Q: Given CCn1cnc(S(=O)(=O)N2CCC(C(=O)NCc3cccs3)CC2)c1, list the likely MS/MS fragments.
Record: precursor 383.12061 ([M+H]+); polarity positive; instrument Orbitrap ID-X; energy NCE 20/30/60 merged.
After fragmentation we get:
53.03827/2 [C4H5+] 82.06462/3 [C5H8N+] 97.01035/100 [C5H5S+] 97.07585/6 [C5H9N2+] 127.03199/2 143.02695/3 [C5H7N2OS+] 177.03236/21 188.04852/10 [C6H10N3O2S+] 193.07938/3 [C10H13N2S+] 242.09604/14 [C10H16N3O2S+] 270.09086/24 [C11H16N3O3S+] 285.10174/11 [C11H17N4O3S+] 383.12000/58 [C16H23N4O3S2+]
